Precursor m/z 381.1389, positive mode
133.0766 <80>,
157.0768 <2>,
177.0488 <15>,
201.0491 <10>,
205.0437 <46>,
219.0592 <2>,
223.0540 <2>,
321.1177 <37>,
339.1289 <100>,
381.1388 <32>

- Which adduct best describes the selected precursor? [M+H]+
- Formula: C20H20N4O2S
- Which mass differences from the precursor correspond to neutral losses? C2H2O (ketene) to 339.1289
- Assigned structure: CC(=O)N1CCc2cccc(NC(=O)c3csc(-c4ccc(C)n4C)n3)c21
- Which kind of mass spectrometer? Bruker timsTOF Pro 2
- CE: 20/40/60 eV combined
- CCS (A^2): 193.6
